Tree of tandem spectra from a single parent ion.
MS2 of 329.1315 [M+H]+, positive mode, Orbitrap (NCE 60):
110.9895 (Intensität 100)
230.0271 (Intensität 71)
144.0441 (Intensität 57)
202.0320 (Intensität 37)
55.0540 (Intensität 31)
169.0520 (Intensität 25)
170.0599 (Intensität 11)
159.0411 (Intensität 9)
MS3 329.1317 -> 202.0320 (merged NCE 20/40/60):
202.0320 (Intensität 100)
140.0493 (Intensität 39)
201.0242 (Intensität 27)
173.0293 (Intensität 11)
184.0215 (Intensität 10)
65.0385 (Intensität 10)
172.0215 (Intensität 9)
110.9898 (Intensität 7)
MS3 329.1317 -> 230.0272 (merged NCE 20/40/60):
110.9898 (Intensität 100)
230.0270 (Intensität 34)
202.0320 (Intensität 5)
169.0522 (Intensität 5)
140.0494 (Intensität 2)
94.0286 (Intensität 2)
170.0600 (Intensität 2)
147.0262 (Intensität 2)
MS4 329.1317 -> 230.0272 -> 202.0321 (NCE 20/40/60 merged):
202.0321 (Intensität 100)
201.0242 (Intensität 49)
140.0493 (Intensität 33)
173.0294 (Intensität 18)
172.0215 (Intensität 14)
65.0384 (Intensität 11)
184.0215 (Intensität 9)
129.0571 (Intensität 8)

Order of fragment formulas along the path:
C18H21N2O2S+ -(C7H13NO)-> C11H8NOS+
C18H21N2O2S+ -(C6H13N)-> C12H8NO2S+ -(CO)-> C11H8NOS+
Q: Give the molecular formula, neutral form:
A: C18H20N2O2S
Q: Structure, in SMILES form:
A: CC1CCN(C(=O)c2cccc(NC(=O)c3cccs3)c2)CC1
